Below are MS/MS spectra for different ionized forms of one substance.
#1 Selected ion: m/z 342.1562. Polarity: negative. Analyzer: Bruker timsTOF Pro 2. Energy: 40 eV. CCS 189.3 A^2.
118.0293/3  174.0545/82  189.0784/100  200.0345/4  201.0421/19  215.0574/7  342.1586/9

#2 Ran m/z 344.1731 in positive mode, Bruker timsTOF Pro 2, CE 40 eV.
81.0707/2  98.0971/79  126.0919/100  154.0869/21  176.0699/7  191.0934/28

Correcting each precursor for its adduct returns 343.1635 from 342.1562 as [M-H]-, 343.1658 from 344.1731 as [M+H]+.
- Formula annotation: C17H21N5O3
- Formula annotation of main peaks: from the [M+H]+ precursor, 191.0934 C9H11N4O+, 154.0869 C8H12NO2+, 126.0919 C7H12NO+, 98.0971 C6H12N+
- SMILES: COc1ccccc1-c1nnc(NC(=O)CN2CCCCCC2=O)[nH]1
